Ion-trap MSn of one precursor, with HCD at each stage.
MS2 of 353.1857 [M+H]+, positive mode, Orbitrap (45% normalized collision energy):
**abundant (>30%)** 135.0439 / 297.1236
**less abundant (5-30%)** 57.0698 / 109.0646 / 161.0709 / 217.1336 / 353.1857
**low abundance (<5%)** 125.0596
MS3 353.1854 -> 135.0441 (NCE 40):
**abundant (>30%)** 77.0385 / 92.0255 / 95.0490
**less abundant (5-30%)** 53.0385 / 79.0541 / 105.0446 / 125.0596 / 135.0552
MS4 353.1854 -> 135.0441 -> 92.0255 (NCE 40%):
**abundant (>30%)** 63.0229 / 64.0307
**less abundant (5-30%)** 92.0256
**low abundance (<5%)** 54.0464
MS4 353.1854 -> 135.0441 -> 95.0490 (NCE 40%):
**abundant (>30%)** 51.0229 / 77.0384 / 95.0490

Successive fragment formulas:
C21H25N2O3+ -(C13H18N2O)-> C8H7O2+ -(C2H3O)-> C6H4O+
C21H25N2O3+ -(C13H18N2O)-> C8H7O2+ -(C2O)-> C6H7O+
Q: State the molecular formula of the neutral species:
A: C21H24N2O3
Q: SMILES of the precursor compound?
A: COc1cccc(C(=O)Nc2ccc3c(c2)CCC(=O)N3CC(C)C)c1
